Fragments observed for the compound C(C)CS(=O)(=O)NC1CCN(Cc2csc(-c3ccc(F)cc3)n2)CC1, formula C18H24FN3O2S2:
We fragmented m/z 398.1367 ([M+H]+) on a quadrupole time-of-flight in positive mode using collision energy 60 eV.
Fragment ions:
**high [> 30 %]** 70.9952	122.0403	192.0282 [C10H7FNS+]
**mid [5–30 %]** 165.0172
**low [≤ 5 %]** 82.0651 [C5H8N+]	95.0292 [C6H4F+]	194.0248
